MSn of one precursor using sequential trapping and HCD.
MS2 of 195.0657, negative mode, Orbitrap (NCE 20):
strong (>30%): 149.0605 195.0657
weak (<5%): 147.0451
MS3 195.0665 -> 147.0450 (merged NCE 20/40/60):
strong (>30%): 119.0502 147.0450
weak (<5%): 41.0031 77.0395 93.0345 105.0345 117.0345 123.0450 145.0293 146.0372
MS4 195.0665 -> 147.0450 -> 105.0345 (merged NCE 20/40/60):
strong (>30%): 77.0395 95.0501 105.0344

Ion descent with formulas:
C10H11O4- -(CH4O2)-> C9H7O2- -(C2H2O)-> C7H5O-
{"adduct": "[M-H]-", "formula": "C10H12O4", "class": "1-hydroxy-2-unsubstituted benzenoids", "smiles": "O=C(O)C(O)CCc1ccc(O)cc1"}
